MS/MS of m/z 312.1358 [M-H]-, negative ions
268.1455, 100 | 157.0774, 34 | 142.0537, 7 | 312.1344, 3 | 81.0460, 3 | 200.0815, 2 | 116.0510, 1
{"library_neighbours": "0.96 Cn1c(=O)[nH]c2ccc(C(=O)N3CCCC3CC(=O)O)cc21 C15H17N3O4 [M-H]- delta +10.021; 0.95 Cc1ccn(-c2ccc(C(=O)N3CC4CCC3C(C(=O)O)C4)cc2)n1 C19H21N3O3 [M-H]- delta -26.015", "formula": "C17H19N3O3", "precursor_ion": "C17H18N3O3-", "groups": "carboxylic acid, amide, benzene ring, pyrrolidine, pyrazole", "smiles": "Cc1ccn(-c2ccc(C(=O)N3CCCC3CC(=O)O)cc2)n1", "name": "2-[(2S)-1-[4-(3-methyl-1H-pyrazol-1-yl)benzoyl]pyrrolidin-2-yl]acetic acid", "instrument": "Bruker timsTOF Pro 2", "collision_energy": "20/40/60 eV combined", "ccs": "188.2"}
